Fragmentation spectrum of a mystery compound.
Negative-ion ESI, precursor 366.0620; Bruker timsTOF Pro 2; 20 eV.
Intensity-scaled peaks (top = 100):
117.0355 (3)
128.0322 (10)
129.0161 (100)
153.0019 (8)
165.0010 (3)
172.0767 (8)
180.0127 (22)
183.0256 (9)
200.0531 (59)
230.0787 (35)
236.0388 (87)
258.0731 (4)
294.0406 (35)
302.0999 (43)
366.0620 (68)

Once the [M-H]- adduct is accounted for, M = 366.0620 + 1.0073 = 367.0693 Da.
Formula: C17H15F2NO4S, +0.8 ppm, RDBE 10 (one of 135 candidates at 10 ppm).
Formulas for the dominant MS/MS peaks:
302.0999 C17H14F2NO2-, loss of sulfur dioxide (O2S)
294.0406 C14H10F2NO2S-, loss of C3H4O2
236.0388 C11H10NO3S-, loss of C6H4F2O
230.0787 C14H10F2N-, loss of C3H4O4S
200.0531 C9H8F2NO2-, loss of C8H6O2S
180.0127 C8H6NO2S-, loss of C9H8F2O2
129.0161 C6H3F2O-, loss of C11H11NO3S
Substructure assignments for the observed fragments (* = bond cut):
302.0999 *CC(NC(=O)C(C)Oc1ccc(F)c(F)c1)c1ccccc1*
236.0388 *C(C)C(=O)NC1CS(=O)(=O)c2ccccc21
200.0531 *NC(=O)C(C)Oc1ccc(F)c(F)c1
180.0127 *NC1CS(=O)(=O)c2ccccc21
With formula C17H15F2NO4S, the structure that explains the spectrum is CC(Oc1ccc(F)c(F)c1)C(=O)NC1CS(=O)(=O)c2ccccc21.
